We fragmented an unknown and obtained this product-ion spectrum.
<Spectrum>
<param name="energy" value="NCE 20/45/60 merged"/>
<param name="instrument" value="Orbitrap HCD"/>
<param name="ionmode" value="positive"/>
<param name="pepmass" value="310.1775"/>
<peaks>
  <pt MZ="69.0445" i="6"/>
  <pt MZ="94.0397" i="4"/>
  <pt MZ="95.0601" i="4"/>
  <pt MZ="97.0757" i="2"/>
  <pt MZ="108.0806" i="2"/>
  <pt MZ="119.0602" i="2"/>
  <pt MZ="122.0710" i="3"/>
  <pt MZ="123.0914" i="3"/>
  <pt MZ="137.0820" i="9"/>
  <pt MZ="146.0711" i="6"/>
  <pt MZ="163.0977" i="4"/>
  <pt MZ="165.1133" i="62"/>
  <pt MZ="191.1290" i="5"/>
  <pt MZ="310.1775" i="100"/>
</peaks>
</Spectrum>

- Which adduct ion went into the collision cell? [M+H]+
- Mass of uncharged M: 309.1702
- what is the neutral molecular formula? C16H19N7
- Ring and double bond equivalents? 11
- Substructure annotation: aniline nitrogen, nitrile, pyridine, piperazine, pyrimidine
- Connectivity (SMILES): CCNc1ccnc(N2CCN(c3cccnc3C#N)CC2)n1
